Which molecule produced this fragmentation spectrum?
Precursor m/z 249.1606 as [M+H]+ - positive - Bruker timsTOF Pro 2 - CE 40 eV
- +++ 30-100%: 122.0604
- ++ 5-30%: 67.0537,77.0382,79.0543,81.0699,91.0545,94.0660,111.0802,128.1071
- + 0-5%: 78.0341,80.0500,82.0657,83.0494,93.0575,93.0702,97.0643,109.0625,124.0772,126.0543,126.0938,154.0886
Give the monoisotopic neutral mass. 248.1525
Annotate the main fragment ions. 122.0604 C7H8NO+, 94.0660 C6H8N+, 77.0382 C6H5+
Elemental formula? C14H20N2O2
RDBE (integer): 6
Structural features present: amide; pyrrolidine
What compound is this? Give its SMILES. Cc1cc(C)c(C(=O)N2CCC3(CCOC3)C2)[nH]1
